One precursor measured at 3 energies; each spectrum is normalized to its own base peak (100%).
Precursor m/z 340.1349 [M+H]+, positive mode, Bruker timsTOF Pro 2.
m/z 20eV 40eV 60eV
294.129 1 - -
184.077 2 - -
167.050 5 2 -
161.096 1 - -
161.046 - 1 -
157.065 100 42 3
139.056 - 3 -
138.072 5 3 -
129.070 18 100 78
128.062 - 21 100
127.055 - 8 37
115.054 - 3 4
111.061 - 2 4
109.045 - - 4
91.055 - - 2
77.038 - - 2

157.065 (C11H9O+) dominates at low energy and 128.062 (C10H8+) at high energy.
Question: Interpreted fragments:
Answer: 157.065 C11H9O+, 129.070 C10H9+, 128.062 C10H8+, 127.055 C10H7+
Question: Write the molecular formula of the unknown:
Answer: C20H18FNO3
Question: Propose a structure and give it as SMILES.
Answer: Cc1cc(C(NC(=O)C2C3Cc4ccccc4C32)C(=O)O)ccc1F
